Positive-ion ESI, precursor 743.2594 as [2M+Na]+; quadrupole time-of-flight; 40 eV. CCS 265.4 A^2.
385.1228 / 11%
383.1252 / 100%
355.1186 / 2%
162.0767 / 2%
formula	C18H21ClN4O2
